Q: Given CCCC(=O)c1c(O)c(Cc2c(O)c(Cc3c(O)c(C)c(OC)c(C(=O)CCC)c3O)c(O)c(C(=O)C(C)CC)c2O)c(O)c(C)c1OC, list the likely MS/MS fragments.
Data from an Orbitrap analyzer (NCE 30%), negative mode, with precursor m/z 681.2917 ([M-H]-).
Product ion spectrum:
tall (above 30% of base peak) at m/z 209.0817 [C11H13O4-]; 221.0817 [C12H13O4-]; 223.0973 [C12H15O4-]; 445.1859 [C24H29O8-].
medium (5-30%) at m/z 233.0816 [C13H13O4-]; 235.0973 [C13H15O4-]; 457.1858 [C25H29O8-].
